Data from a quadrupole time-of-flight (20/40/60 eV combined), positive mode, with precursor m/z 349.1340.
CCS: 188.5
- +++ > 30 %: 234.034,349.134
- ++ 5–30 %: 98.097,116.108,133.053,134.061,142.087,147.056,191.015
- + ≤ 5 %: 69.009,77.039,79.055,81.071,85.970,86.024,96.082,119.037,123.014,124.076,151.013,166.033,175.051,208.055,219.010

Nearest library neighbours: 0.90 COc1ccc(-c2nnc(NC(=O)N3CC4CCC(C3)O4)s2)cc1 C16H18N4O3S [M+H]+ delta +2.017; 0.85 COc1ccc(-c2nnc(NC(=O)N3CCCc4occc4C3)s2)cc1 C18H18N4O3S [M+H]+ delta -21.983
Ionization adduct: [M+H]+
Neutral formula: C16H20N4O3S
Give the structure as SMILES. COc1ccc(-c2nnc(NC(=O)N3CC(O)C(C)(C)C3)s2)cc1
